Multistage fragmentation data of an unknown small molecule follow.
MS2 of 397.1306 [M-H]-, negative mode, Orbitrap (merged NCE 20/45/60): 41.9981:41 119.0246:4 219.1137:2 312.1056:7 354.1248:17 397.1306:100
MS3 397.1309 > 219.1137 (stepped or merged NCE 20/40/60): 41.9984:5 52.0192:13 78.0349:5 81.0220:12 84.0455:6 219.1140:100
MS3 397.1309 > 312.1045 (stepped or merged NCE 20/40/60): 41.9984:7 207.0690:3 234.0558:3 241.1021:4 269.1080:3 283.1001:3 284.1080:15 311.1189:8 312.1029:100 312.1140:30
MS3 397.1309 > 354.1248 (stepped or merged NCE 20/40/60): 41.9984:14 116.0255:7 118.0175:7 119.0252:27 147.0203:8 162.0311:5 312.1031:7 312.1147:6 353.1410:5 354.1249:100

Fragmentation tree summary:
C23H17N4O3- -(CHNO)-> C22H16N3O2-
Give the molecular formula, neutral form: C23H18N4O3. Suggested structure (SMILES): O=C(c1cnc2[nH]c(=O)[nH]c(=O)c2c1)N1Cc2ccccc2C(c2ccccc2)C1.
